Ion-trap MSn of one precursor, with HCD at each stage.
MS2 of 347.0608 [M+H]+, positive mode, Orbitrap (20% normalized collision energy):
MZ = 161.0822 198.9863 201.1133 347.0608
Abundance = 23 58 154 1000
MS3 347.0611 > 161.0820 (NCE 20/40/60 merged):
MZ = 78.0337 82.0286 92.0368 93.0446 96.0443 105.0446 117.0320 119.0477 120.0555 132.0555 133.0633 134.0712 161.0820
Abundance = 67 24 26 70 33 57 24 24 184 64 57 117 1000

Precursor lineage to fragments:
C14H16BrN6+ -(C6H7BrN2)-> C8H9N4+
Assigned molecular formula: C14H15BrN6
Structural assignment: Cn1c(N2CC(Cn3cc(Br)cn3)C2)nc2cccnc21
